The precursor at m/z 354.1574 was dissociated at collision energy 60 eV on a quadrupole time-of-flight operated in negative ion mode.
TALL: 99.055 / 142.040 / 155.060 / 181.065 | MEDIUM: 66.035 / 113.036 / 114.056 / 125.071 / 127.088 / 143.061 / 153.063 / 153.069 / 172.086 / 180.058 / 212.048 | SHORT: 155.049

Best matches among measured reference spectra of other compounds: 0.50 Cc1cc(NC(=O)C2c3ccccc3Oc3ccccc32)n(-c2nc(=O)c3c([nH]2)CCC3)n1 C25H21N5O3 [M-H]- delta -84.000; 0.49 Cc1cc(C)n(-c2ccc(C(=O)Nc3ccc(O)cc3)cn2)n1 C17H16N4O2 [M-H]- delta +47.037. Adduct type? [M-H]-. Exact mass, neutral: 355.1644. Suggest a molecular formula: C18H21N5O3. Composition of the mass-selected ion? C18H20N5O3-. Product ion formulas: 180.058 C11H6N3-; 155.060 C10H7N2-; 143.061 C9H7N2-; 142.040 C8H4N3-; 127.088 C6H11N2O-; 125.071 C6H9N2O-; 99.055 C4H7N2O-; 66.035 C4H4N-. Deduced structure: CNC(=O)C1CCCN1C(=O)CNC(=O)c1cc(-n2cccc2)ccn1.
